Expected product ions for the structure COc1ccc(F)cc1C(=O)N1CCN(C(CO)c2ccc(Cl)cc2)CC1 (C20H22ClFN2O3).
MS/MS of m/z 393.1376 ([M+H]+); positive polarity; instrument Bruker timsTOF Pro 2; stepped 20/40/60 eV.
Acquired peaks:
Peak: 91.0550 / 14
Peak: 95.0297 / 7 [C6H4F+]
Peak: 101.0392 / 7
Peak: 102.0469 / 12 [C8H6+]
Peak: 110.0168 / 5
Peak: 119.0497 / 8 [C8H7O+]
Peak: 137.0157 / 30 [C8H6Cl+]
Peak: 138.0144 / 5
Peak: 153.0351 / 100 [C8H6FO2+]
Peak: 155.0263 / 24 [C8H8ClO+]
Peak: 239.1196 / 67
Peak: 393.1383 / 23 [C20H23ClFN2O3+]
Ion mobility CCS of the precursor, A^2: 192.2
